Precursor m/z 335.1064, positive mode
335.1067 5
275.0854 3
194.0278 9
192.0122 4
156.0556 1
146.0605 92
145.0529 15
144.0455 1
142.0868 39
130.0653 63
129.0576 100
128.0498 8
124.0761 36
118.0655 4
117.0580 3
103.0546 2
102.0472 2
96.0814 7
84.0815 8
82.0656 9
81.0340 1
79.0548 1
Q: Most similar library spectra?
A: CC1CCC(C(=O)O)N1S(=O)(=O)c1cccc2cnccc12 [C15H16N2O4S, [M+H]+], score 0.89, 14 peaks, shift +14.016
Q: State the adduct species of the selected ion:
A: [M+H]+
Q: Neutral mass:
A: 334.0987
Q: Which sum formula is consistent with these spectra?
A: C16H18N2O4S
Q: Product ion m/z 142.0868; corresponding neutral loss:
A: C9H7NO2S
Q: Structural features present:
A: carboxylic acid; sulfonamide; benzene ring; pyridine; piperidine
Q: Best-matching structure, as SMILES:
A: O=C(O)CC1CCCCN1S(=O)(=O)c1cccc2cnccc12
Q: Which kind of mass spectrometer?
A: Bruker timsTOF Pro 2
Q: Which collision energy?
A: 40 eV
Q: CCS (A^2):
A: 173.3
